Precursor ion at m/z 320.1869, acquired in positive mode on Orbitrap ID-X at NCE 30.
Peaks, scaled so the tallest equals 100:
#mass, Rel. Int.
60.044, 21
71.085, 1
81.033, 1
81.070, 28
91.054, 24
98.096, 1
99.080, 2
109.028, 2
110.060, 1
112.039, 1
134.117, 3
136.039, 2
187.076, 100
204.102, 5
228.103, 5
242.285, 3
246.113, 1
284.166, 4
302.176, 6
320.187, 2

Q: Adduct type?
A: [M+H-H2O]+
Q: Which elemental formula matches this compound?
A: C18H27NO5
Q: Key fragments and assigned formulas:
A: 302.176 C18H24NO3+, 187.076 C12H11O2+, 91.054 C7H7+, 81.070 C6H9+, 60.044 C2H6NO+
Q: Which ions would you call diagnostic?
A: 91.054 = benzyl/tropylium
Q: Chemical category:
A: Benzenoids > Benzene and substituted derivatives
Q: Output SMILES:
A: c1ccc(CC(=O)CC(O)CC(=O)NC(CO)CC(C)(C)O)cc1
